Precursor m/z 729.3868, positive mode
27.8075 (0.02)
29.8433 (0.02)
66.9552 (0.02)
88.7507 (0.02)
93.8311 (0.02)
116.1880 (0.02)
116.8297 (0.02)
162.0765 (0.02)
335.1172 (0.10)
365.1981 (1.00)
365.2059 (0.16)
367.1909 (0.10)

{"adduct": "[2M+H]+", "formula": "C21H24N4O2", "instrument": "Bruker timsTOF Pro 2", "collision_energy": "40 eV", "ccs": "248.2"}
